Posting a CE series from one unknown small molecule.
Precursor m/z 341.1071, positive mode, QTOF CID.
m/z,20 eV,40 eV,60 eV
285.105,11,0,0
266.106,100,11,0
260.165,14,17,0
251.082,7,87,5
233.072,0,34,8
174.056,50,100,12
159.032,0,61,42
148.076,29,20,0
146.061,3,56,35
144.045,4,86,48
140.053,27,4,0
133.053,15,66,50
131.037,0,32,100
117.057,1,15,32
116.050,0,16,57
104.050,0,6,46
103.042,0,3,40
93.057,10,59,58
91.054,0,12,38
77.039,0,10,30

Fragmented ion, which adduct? [M+H]+
So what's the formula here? C17H16N4O2S
SMILES: c1(NC(=O)c2cn(-c3ccc(OC)cc3)nn2)cccc(SC)c1
